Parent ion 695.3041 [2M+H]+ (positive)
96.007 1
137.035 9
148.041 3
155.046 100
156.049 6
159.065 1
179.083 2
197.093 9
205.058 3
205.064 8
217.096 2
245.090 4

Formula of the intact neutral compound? C17H21N3O5. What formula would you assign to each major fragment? 197.093 C9H13N2O3+; 155.046 C6H7N2O3+; 137.035 C6H5N2O2+. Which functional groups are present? ester; amide; urea; benzene ring. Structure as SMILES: CC1=C(C(=O)OC(C)C)C(c2ccc(OCC(N)=O)cc2)NC(=O)N1. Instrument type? Bruker timsTOF Pro 2. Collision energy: 60 eV. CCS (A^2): 257.8.
